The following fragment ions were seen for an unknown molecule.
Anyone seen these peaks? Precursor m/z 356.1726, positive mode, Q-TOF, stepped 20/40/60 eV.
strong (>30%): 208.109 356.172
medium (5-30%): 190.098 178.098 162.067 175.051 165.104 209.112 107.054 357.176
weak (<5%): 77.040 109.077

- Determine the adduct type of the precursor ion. [M+H]+
- Which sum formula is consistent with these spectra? C18H21N5O3
- Can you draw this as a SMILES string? CCn1ccnc1C1OCCC1Nc1nc(-c2cccc(OC)c2)no1
